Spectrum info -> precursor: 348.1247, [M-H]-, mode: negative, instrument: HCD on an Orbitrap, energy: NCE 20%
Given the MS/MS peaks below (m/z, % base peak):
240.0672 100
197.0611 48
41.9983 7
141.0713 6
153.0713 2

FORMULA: C21H19NO4
SMILES: O=C(NC(Cc1ccc2ccccc2c1)C(=O)O)OCc1ccccc1
